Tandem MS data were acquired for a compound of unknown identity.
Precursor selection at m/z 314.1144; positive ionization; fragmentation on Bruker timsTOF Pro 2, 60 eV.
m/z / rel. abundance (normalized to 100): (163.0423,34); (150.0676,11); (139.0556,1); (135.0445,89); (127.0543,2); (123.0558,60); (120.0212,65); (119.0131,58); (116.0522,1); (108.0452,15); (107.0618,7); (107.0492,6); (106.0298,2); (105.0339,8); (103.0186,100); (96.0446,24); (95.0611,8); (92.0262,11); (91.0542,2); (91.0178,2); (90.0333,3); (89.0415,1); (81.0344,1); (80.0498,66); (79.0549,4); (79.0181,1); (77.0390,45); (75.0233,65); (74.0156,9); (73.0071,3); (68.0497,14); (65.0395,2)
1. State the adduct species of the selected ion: [M+H]+
2. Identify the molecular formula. C16H15N3O4
3. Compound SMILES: COC(=O)c1ccc(C(=O)N2CCc3nc[nH]c(=O)c3C2)cc1
